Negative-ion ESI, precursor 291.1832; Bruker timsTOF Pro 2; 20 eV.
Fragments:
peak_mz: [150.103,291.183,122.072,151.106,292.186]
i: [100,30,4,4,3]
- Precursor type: [M-H]-
- Composition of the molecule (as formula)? C15H24N4O2
- Connectivity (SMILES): Cn1nc(C2CCC2)cc1NC(=O)NC1(C)CCOCC1
